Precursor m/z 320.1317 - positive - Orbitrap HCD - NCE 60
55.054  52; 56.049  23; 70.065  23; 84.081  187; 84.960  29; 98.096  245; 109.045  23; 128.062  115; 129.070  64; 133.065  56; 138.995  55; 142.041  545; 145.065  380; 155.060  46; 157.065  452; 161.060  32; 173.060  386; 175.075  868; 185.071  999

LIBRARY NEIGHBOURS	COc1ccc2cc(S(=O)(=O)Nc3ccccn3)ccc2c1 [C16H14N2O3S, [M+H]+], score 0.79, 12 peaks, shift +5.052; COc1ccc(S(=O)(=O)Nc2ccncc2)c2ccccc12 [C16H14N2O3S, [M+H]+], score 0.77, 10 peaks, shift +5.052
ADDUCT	[M+H]+
FORMULA	C17H21NO3S
